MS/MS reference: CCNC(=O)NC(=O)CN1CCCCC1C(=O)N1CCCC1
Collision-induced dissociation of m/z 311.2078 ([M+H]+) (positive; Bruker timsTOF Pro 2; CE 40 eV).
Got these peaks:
• 84.0812 <8> "C5H10N+"
• 96.0813 <15> "C6H10N+"
• 139.0871 <48> "C7H11N2O+"
• 141.1026 <12> "C7H13N2O+"
• 167.0819 <100> "C8H11N2O2+"
